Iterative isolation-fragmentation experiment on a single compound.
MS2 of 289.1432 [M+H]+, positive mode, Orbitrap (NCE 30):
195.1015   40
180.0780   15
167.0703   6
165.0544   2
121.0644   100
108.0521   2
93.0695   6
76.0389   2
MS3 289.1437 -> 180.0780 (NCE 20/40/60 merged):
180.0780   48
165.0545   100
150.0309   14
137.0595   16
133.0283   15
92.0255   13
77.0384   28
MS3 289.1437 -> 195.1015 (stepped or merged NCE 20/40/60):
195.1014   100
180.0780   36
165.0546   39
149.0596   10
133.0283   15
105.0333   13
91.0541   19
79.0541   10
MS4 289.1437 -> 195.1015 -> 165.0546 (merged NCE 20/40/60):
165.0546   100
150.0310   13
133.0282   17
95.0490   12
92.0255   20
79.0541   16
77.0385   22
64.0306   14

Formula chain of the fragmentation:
C17H21O4+ -(C7H9O)-> C10H12O3+
C17H21O4+ -(C6H6O)-> C11H15O3+ -(C2H6)-> C9H9O3+
Formula: C17H20O4
Np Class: Shikimates and Phenylpropanoids > Stilbenoids
Smiles: COc1cc(CCc2ccccc2O)cc(OC)c1OC
Name: Batatasin V
